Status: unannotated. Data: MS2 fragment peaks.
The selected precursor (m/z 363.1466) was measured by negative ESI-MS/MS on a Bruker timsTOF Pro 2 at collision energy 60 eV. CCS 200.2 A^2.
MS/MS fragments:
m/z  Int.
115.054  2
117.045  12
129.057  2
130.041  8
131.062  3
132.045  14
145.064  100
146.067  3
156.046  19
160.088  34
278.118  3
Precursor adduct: [M-H]-. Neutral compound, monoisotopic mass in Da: 364.1535. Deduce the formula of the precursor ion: C20H19N4O3-. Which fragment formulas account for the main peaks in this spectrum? 160.088 C9H10N3-; 156.046 C10H6NO-; 145.064 C10H9O-; 132.045 C8H6NO-; 131.062 C8H7N2-. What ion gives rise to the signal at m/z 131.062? C8H7N2-. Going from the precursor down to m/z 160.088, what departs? C11H9NO3. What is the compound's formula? C20H20N4O3. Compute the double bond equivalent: 13. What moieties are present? carboxylic acid, amide, benzene ring, pyridine, pyrazole. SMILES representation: Cc1cc(C(=O)Nc2ccc(C3CC3C(=O)O)cc2)c2c(C)nn(C)c2n1. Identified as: rac-(1R,2R)-2-(4-{1,3,6-trimethyl-1H-pyrazolo[3,4-b]pyridine-4-amido}phenyl)cyclopropane-1-carboxylic acid.
